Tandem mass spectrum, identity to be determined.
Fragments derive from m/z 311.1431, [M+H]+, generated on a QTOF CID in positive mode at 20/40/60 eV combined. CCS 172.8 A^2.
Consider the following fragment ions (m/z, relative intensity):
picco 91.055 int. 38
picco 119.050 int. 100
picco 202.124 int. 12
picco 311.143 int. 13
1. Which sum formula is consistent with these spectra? C15H22N2O3S
2. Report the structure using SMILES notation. Cc1ccc(C(=O)N2CCC(N(C)S(C)(=O)=O)CC2)cc1
